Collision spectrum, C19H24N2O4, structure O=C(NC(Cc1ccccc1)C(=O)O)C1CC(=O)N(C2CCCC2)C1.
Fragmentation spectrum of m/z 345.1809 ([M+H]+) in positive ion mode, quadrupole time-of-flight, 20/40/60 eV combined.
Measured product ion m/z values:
Tall, over 30%: m/z 98.097 [C6H12N+] 120.081 [C8H10N+] 231.114 [C13H15N2O2+] 277.119 [C14H17N2O4+] 345.181 [C19H25N2O4+]
Medium, 5 to 30%: m/z 84.045 [C4H6NO+] 202.087 [C12H12NO2+] 248.093 [C13H14NO4+]
Collision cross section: 184.2
